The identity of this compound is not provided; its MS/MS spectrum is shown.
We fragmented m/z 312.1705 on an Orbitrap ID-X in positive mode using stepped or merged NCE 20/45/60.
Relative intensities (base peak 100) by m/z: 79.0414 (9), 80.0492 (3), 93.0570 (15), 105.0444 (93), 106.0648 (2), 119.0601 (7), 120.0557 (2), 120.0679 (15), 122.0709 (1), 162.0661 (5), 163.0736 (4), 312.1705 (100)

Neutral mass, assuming [M+H]+: 312.1705 - 1.0073 = 311.1632 Da.
Formula: C18H21N3O2, -0.5 ppm, RDBE 10 (one of 13 candidates at 5 ppm).
Candidate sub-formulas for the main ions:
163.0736 C8H9N3O+, loss of C10H13O
162.0661 C8H8N3O+, loss of C10H14O
105.0444 C6H5N2+, loss of C12H17NO2
79.0414 C5H5N+, loss of C13H17N2O2
Fragments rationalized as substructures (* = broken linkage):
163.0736 *CC(=O)NN=Cc1ccncc1
162.0661 *CC(=O)NN=Cc1ccncc1
105.0444 *N=Cc1ccncc1
79.0414 *c1ccncc1
The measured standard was 2-(2-tert-butylphenoxy)-N'-(4-pyridinylmethylene)acetohydrazide (C18H21N3O2), SMILES CC(C)(C)c1ccccc1OCC(=O)NN=Cc1ccncc1.
Mirror-image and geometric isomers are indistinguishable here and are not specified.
